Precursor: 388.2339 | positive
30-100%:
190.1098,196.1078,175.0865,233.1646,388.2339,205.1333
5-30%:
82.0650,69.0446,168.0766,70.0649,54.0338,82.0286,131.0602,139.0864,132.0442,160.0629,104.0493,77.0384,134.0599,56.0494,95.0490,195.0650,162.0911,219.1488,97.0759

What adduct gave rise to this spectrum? [M+H]+. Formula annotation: C20H29N5O3. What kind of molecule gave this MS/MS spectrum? Diazinanes / Piperazines. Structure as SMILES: c1(N2CCN(CCCNc3cc(=O)n(C)c(=O)n3C)CC2)ccccc1OC. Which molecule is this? urapidil. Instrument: Orbitrap ID-X, MSn scans merged into one pseudo-MS2. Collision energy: NCE 20/40/45/60 merged.
